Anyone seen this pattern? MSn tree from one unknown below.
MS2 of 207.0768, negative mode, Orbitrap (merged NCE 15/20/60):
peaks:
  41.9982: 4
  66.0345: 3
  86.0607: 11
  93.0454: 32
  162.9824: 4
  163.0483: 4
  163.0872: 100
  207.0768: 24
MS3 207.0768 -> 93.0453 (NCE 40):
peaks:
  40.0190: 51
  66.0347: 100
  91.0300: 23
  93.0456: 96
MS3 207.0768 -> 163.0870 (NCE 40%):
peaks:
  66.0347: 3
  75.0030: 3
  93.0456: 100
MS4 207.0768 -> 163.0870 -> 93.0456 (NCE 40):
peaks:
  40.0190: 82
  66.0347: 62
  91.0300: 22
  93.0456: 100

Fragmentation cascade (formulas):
C10H11N2O3- -(C5H6O3)-> C5H5N2-
C10H11N2O3- -(CO2)-> C9H11N2O- -(C4H6O)-> C5H5N2-
{"adduct": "[M-H]-", "formula": "C10H12N2O3", "smiles": "CC(C)C(=O)Nc1cc(C(=O)O)ccn1", "name": "2-isobutyramidoisonicotinic acid"}
